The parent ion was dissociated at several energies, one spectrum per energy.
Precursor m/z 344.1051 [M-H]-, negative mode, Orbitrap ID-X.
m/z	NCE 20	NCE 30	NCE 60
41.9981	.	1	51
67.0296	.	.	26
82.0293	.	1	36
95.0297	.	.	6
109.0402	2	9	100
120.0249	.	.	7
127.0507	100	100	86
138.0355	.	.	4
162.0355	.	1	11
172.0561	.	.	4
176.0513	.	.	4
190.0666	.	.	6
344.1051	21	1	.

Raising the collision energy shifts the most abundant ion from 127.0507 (C5H7N2O2-) to 109.0402 (C5H5N2O-).
Q: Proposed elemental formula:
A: C17H16FN3O4
Q: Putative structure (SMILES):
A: C1CC(NC(=O)CCc2ncc(-c3ccc(F)cc3)o2)C(=O)NC1=O
